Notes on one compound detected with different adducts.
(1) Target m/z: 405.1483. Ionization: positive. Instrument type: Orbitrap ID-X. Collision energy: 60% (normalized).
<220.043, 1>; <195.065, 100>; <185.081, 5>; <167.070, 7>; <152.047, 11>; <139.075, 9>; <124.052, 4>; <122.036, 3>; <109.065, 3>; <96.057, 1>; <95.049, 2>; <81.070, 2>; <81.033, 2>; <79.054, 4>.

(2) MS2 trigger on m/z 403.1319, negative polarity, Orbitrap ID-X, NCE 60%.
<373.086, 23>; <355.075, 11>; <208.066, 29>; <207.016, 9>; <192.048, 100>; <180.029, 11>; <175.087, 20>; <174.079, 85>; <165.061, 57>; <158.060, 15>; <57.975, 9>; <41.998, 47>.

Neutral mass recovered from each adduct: 404.1410 from 405.1483 as [M+H]+; 404.1392 from 403.1319 as [M-H]-.
1. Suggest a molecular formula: C20H24N2O5S
2. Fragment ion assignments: from the [M-H]- precursor, 373.086 C18H17N2O5S-, 355.075 C18H15N2O4S-, 192.048 C10H10NOS-, 165.061 C9H11NS-, 41.998 CNO-
3. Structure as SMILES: COc1cc(C(=O)Nc2sc3c(c2C(N)=O)CCCCC3)cc(OC)c1OC
